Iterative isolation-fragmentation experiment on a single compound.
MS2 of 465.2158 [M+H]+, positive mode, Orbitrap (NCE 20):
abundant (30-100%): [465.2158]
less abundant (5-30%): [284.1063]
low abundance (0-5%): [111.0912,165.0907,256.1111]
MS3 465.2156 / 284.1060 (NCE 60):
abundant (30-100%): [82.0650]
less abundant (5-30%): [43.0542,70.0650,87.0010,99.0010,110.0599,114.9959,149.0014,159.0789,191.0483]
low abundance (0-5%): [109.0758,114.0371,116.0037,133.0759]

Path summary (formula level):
C22H33N4O5S+, minus C10H15NO2 gives C12H18N3O3S+
- Give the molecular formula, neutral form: C22H32N4O5S
- Name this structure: N-[2-(3,4-DIMETHOXYPHENYL)ETHYL]-1-{[1-(PROPAN-2-YL)-1H-IMIDAZOL-4-YL]SULFONYL}PIPERIDINE-4-CARBOXAMIDE
- Top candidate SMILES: COc1ccc(CCNC(=O)C2CCN(S(=O)(=O)c3cn(C(C)C)cn3)CC2)cc1OC
